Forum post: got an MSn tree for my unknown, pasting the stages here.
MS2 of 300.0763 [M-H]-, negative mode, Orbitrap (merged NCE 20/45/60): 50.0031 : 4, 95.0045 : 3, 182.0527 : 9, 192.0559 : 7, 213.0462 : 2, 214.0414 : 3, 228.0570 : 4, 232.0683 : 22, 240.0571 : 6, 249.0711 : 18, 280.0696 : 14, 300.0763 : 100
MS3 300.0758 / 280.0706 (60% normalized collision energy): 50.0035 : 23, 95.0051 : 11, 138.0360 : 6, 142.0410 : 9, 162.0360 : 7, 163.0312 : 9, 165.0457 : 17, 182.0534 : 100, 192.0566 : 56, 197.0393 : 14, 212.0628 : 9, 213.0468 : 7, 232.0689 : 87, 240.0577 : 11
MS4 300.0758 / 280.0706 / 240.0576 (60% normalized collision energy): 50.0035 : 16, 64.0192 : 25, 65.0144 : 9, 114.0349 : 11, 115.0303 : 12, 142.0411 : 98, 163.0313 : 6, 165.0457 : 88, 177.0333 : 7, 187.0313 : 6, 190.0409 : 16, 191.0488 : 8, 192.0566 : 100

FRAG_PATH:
C13H10F4N3O-, minus FH gives C13H9F3N3O-, minus F2H2 gives C13H7FN3O-
Formula	C13H11F4N3O
Smiles	Cc1nc(Nc2ccc(OC(F)F)cc2)cc(C(F)F)n1
